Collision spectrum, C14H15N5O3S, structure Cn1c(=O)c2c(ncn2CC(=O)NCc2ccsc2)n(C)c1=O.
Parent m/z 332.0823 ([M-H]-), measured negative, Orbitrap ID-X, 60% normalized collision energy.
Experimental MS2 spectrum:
- 5–30 %: 164.0332
- > 30 %: 136.0507	179.0565
